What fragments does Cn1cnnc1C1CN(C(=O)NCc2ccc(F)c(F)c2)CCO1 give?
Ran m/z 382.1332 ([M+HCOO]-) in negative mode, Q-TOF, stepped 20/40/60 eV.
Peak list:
+ below 5% at m/z 81.034 96.056 106.041 137.083 337.122.
++ 5-30% at m/z 124.051.
+++ above 30% of base peak at m/z 82.042 84.046 167.094 336.129.
